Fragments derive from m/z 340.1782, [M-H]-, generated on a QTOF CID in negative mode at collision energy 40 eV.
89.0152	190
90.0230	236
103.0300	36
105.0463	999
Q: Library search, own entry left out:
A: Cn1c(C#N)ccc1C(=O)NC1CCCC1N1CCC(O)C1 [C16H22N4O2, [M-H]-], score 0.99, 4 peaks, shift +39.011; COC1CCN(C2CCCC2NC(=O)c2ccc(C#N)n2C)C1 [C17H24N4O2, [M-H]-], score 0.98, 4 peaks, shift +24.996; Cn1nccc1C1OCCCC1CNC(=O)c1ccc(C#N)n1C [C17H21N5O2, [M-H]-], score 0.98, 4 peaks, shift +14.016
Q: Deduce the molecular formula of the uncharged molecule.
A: C18H23N5O2
Q: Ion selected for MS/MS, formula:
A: C18H22N5O2-
Q: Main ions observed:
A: 105.0463 C6H5N2-; 90.0230 C5H2N2-; 89.0152 C5HN2-
Q: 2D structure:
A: CCn1nccc1C1OCCCC1CNC(=O)c1ccc(C#N)n1C
